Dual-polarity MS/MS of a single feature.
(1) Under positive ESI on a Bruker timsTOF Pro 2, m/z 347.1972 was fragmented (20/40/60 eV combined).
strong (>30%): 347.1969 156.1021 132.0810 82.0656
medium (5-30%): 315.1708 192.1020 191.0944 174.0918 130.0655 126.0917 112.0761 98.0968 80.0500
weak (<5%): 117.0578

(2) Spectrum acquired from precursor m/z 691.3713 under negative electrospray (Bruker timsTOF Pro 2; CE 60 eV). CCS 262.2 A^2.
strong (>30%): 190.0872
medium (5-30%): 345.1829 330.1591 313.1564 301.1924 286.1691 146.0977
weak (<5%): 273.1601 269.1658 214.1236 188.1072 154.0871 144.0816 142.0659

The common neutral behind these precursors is 346.1899 from 347.1972 as [M+H]+, 346.1893 from 691.3713 as [2M-H]-.
FORMULA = C19H26N2O4
FRAGMENTS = from the [M+H]+ precursor, 192.1020 C11H14NO2+, 156.1021 C8H14NO2+, 132.0810 C9H10N+, 126.0917 C7H12NO+, 82.0656 C5H8N+
SMILES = CON1CCC(CC(=O)N2CCC(CC(=O)O)c3ccccc32)CC1
NAME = 2-{1-[2-(1-methoxypiperidin-4-yl)acetyl]-1,2,3,4-tetrahydroquinolin-4-yl}acetic acid
